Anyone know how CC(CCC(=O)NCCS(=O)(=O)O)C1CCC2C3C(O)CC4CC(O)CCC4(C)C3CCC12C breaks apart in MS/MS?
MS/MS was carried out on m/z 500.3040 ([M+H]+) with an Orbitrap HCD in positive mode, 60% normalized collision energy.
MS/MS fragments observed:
55.054:15[C4H7+] 67.054:18[C5H7+] 72.080:18[C4H10N+] 79.054:15[C6H7+] 81.070:35[C6H9+] 93.070:30[C7H9+] 95.086:30[C7H11+] 105.070:27[C8H9+] 107.086:33[C8H11+] 109.101:18[C8H13+] 119.086:30[C9H11+] 121.101:25[C9H13+] 126.022:100[C2H8NO3S+] 133.101:33[C10H13+] 135.117:20[C10H15+] 145.102:23[C11H13+] 147.117:23[C11H15+] 159.117:22[C12H15+] 161.133:15[C12H17+] 201.164:17[C15H21+]
